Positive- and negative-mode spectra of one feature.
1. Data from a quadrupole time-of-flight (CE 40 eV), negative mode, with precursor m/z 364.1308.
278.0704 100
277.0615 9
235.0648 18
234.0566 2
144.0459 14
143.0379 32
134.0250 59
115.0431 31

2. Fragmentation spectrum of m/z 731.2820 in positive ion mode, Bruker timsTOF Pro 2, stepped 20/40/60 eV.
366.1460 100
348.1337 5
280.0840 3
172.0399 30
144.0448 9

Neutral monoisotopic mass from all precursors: 365.1381 from 364.1308 as [M-H]-, 365.1374 from 731.2820 as [2M+H]+.
FORMULA	C20H19N3O4
FRAGMENTS	from the [M-H]- precursor, 277.0615 C16H9N2O3-, 144.0459 C9H6NO-, 143.0379 C9H5NO-, 134.0250 C7H4NO2-, 115.0431 C8H5N-
SMILES	CN(C)C(=O)COc1ccc(NC(=O)c2cc3ccccc3c(=O)[nH]2)cc1
